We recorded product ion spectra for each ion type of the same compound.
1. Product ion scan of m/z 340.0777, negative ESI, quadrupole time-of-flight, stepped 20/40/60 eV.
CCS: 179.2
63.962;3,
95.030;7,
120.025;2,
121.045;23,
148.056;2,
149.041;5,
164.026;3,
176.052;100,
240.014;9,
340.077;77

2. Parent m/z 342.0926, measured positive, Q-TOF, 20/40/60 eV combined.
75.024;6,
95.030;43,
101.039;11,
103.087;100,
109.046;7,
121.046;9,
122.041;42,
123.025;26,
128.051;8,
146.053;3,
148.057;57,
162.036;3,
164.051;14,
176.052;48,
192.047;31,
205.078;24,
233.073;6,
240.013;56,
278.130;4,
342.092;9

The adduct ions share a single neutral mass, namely 341.0850 from 340.0777 as [M-H]-, 341.0853 from 342.0926 as [M+H]+.
- Neutral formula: C14H16FN3O4S
- Which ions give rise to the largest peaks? from the [M+H]+ precursor, 240.013 C10H7FNO3S+, 176.052 C10H7FNO+, 148.057 C9H7FN+, 103.087 C4H11N2O+, 95.030 C6H4F+
- Write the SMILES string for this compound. CN(C)C(=O)CNS(=O)(=O)Cc1cc(-c2ccc(F)cc2)no1
